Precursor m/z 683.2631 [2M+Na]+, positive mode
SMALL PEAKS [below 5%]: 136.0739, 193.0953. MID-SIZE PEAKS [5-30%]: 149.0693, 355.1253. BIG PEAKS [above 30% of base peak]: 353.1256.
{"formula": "C13H22N4O4S", "fragments": "149.0693 C6H10N2NaO+, 136.0739 C6H11NNaO+", "rdbe": "5", "smiles": "CCn1cc(S(=O)(=O)N2CCCC2(COC)C(=O)NC)cn1", "instrument": "Bruker timsTOF Pro 2", "collision_energy": "60 eV", "ccs": "263.8"}
